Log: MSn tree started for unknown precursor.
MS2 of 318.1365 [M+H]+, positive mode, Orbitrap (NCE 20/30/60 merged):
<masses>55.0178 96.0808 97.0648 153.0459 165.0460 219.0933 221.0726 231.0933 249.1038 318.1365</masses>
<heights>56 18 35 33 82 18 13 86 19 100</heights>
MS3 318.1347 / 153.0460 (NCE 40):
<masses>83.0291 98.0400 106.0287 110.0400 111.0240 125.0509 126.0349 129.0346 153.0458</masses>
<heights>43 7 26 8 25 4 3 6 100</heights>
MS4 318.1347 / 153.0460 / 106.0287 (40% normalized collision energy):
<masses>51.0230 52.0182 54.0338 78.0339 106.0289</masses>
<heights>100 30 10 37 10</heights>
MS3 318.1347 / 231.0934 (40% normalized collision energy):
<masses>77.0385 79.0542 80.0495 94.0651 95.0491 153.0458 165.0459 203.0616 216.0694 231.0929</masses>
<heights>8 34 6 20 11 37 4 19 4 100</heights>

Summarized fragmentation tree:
C15H17FN5O2+, minus C8H11N3O gives C7H6FN2O+, minus CH2FN gives C6H4NO+
C15H17FN5O2+, minus C2H5N3O gives C13H12FN2O+
1. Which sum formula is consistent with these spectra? C15H16FN5O2
2. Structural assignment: OC1(Cn2ccnn2)CCN(c2nc3c(F)cccc3o2)CC1
